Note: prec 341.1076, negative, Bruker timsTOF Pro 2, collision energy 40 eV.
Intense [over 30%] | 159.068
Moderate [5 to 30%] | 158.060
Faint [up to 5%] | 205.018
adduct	[M-H]-
neutral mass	342.1150
candidate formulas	C17H18N4O2S (-0.5 ppm), C11H21Cl2FN6O (+3.2 ppm), C11H24Cl2N6S (-3.3 ppm), C16H23Cl2F3 (+5.8 ppm), C9H16F6N4O3 (+6.5 ppm); 74 CHNOPSFCl formulas within 10 ppm
formula	C17H18N4O2S
fragments	159.068 C8H7N4-
smiles	CC(CS(=O)(=O)Nc1cc(-c2cccnc2)n[nH]1)c1ccccc1
